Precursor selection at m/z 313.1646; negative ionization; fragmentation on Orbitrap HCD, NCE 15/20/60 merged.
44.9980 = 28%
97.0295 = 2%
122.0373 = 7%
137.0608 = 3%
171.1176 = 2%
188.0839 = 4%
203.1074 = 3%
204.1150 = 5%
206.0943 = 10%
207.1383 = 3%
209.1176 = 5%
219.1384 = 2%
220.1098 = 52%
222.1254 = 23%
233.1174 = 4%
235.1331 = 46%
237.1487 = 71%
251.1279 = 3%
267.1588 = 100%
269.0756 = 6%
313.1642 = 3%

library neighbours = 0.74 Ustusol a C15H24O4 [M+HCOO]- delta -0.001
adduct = [M+HCOO]-
candidate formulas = C10H25ClN4O2 (-0.8 ppm), C8H21FN6O3 (+1.8 ppm), C13H26F2OS (-3.2 ppm), C15H24O4 (-4.0 ppm); 6 CHNOPSFCl formulas within 5 ppm
formula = C15H24O4
precursor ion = C16H25O6-
fragments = 267.1588 C15H23O4-; 237.1487 C14H21O3-; 235.1331 C14H19O3-; 222.1254 C13H18O3-; 220.1098 C13H16O3-; 206.0943 C12H14O3-; 204.1150 C13H16O2-; 122.0373 C7H6O2-
smiles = CC1=CC(=O)C2C(C)(C)CC(O)CC2(C)C1(O)CO
name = Ustusol b
main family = Trichocomaceae
